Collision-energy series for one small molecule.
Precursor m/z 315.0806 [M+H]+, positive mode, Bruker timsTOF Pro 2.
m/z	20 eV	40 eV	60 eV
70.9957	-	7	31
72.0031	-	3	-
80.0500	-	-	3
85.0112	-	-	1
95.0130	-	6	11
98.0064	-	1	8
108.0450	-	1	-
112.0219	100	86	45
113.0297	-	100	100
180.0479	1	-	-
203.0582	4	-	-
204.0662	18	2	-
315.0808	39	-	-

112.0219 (C5H6NS+) dominates at low energy and 113.0297 (C5H7NS+) at high energy.
{"fragments": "204.0662 C11H10NO3+, 113.0297 C5H7NS+, 112.0219 C5H6NS+, 95.0130 C5H3O2+", "formula": "C16H14N2O3S", "smiles": "Cc1ncc(COc2ccc(NC(=O)c3ccco3)cc2)s1"}
